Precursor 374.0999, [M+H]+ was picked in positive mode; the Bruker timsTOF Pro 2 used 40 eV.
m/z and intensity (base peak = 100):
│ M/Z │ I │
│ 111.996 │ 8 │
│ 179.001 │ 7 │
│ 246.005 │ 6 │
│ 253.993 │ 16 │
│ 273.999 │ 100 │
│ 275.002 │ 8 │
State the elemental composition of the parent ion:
C15H16ClF3N5O+
Which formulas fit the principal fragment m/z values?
273.999 C10H4ClF3N3O+, 253.993 C10H3ClF2N3O+, 246.005 C9H4ClF3N3+
Fragment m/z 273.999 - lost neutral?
C5H12N2
Give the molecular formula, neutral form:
C15H15ClF3N5O
Candidate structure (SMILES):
O=C(c1cnn(-c2ncccc2Cl)c1C(F)(F)F)N1CCCNCC1
Name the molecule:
1-[1-(3-chloropyridin-2-yl)-5-(trifluoromethyl)-1H-pyrazole-4-carbonyl]-1,4-diazepane
